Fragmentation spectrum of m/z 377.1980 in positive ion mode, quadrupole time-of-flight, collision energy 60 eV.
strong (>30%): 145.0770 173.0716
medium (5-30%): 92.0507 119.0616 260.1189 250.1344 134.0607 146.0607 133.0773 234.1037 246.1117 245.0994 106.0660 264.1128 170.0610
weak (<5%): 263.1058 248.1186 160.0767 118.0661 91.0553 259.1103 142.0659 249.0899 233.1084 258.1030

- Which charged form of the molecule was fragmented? [M+H]+
- Formulas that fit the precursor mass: C19H25FN4O3 (-0.9 ppm), C22H24N4O2 (+2.1 ppm), C12H25FN10OS (-2.7 ppm), C11H30ClFN8OS (-7.6 ppm); 70 CHNOPSFCl formulas within 10 ppm
- Which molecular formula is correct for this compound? C22H24N4O2
- Candidate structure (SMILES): Cc1cccc(NCc2cc(=O)n3cccc(C)c3n2)c1C(=O)N1CCCC1
- Compound: 9-methyl-2-({[3-methyl-2-(pyrrolidine-1-carbonyl)phenyl]amino}methyl)-4H-pyrido[1,2-a]pyrimidin-4-one
